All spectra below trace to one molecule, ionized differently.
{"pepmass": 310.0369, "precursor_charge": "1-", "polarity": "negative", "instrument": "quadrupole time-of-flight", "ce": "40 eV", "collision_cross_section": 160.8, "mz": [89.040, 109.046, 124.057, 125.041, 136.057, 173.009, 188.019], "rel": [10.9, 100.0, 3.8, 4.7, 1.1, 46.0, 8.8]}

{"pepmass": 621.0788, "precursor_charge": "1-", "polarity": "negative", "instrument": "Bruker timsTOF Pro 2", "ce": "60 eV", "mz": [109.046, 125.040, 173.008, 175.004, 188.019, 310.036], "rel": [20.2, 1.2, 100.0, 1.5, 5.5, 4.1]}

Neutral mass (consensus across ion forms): 311.0442 from 310.0369 as [M-H]-; 311.0430 from 621.0788 as [2M-H]-
{"formula": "C11H12F3NO4S", "fragments": "from the [M-H]- precursor, 188.019 C7H7FNO2S-, 109.046 C7H6F-, 89.040 C7H5-", "smiles": "Cc1ccc(S(=O)(=O)NC(CC(F)F)C(=O)O)cc1F"}
